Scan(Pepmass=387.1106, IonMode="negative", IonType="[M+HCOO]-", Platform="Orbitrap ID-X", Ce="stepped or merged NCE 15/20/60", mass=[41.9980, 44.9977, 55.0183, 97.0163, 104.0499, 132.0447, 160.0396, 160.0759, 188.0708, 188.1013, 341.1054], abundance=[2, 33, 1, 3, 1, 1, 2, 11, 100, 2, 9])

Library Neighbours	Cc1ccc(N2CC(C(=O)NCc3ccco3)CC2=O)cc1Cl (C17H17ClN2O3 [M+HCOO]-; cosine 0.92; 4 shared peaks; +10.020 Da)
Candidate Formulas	C20H14N4O2 (+2.1 ppm), C12H15F5N4O2 (+2.6 ppm), C10H15FN10OS (-3.2 ppm), C19H19ClN2O2 (-3.2 ppm), C15H15ClN8 (+4.6 ppm); 40 CHNOPSFCl formulas within 5 ppm
Formula	C19H19ClN2O2
Diagnostic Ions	41.9980 = cyanate
Smiles	Cc1c(Cl)cccc1N1CC(C(=O)NCc2ccccc2)CC1=O
